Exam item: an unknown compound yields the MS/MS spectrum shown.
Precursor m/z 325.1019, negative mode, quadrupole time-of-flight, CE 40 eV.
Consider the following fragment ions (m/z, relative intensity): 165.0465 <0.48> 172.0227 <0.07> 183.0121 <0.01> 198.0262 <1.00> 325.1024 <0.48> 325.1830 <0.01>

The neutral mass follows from [M-H]- as 325.1019 + 1.0073 = 326.1092 Da.
Accurate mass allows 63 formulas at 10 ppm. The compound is C18H18N2O2S (+0.9 ppm, 11 rings plus double bonds).
Fragment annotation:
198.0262 C11H6N2S-, loss of C7H11O2
172.0227 C10H6NS-, loss of C8H11NO2
Give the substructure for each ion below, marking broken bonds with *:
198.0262 *Nc1sc(-c2ccccc2)cc1C#N
172.0227 *Nc1sc(-c2ccccc2)cc1*
Result: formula C18H18N2O2S, SMILES CC1CC(C)C(C(=O)Nc2sc(-c3ccccc3)cc2C#N)O1
